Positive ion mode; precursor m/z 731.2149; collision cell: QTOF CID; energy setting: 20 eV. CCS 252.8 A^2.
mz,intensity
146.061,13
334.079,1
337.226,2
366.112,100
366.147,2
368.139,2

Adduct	[2M+H]+
Neutral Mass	365.1045
Formula	C16H19N3O5S
Groups	carboxylic acid; methoxy; aniline nitrogen; sulfonamide; benzene ring; pyrazole
Smiles	COCn1nc(C)c(S(=O)(=O)N2CCc3cccc(C(=O)O)c32)c1C
